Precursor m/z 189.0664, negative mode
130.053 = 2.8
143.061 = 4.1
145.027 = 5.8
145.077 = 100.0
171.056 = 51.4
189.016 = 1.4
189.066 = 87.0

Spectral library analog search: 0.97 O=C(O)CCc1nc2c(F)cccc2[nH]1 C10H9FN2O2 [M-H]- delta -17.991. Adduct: [M-H]-. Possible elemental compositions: C5H11ClN6 (+1.6 ppm), C10H10N2O2 (-2.9 ppm), C5H10F4N2O (+3.9 ppm). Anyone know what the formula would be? C10H10N2O2. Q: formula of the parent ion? C10H9N2O2-. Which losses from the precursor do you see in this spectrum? H2O (water) to 171.056; CO2 (carbon dioxide) to 145.077; CH2O2 (formic acid (or H2O + CO)) to 143.061. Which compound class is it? Organoheterocyclic compounds / Benzimidazoles. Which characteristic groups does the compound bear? carboxylic acid; benzene ring; imidazole. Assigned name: Procodazole. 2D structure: O=C(O)CCc1nc2ccccc2[nH]1. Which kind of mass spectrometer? Orbitrap ID-X. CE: NCE 20%.
